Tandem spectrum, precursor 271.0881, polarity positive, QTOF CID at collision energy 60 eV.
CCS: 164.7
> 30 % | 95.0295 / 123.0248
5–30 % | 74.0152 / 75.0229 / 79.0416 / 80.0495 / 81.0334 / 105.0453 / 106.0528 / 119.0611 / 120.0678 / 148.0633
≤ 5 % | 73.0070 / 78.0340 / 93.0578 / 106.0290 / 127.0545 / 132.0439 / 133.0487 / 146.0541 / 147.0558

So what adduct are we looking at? [M+H]+. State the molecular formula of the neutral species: C15H11FN2O2. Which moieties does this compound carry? amide, benzene ring, aryl fluoride. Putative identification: 4-fluoro-N-(2-methyl-1,3-benzoxazol-6-yl)benzamide. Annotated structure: Cc1nc2ccc(NC(=O)c3ccc(F)cc3)cc2o1.
